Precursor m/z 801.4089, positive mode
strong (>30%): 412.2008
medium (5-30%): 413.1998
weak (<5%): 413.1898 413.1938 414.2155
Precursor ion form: [2M+Na]+
What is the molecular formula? C24H27N3O2
Sum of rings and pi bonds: 13
Instrument: Bruker timsTOF Pro 2
Energy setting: 40 eV
CCS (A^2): 289.7
